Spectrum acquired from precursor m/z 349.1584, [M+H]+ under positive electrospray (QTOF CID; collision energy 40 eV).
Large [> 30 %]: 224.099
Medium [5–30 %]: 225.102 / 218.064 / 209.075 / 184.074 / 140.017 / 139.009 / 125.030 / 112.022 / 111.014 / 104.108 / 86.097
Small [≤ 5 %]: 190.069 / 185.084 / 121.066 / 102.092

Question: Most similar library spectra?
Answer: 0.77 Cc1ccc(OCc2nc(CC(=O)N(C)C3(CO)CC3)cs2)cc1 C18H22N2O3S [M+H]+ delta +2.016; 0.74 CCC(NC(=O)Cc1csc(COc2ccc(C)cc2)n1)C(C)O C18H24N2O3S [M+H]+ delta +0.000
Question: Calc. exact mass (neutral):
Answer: 348.1508
Question: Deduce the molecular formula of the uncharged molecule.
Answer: C18H24N2O3S
Question: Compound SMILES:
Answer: CCN(C(=O)Cc1csc(COc2ccc(C)cc2)n1)C(C)CO
